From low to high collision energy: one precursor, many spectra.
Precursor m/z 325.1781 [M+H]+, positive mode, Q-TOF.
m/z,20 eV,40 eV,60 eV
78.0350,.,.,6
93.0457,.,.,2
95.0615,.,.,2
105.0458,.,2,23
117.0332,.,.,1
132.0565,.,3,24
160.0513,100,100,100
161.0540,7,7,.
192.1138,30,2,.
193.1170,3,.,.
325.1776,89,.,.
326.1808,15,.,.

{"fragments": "192.1138 C10H14N3O+; 160.0513 C8H6N3O+; 132.0565 C7H6N3+; 105.0458 C6H5N2+", "formula": "C17H20N6O", "smiles": "Cc1ccn2ncc(C(=O)N3CCCC(c4cc(C)[nH]n4)C3)c2n1"}
